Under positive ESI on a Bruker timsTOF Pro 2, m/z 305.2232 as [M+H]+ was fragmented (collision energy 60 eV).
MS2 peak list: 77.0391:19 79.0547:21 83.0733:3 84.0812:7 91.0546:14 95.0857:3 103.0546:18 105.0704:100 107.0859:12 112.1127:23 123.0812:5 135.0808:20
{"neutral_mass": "304.2151", "formula": "C18H28N2O2", "fragments": "135.0808 C9H11O+; 112.1127 C7H14N+; 105.0704 C8H9+; 79.0547 C6H7+; 77.0391 C6H5+", "smiles": "Cc1ccc(OCCC(=O)N2CCCC(C(C)N)C2)cc1C"}
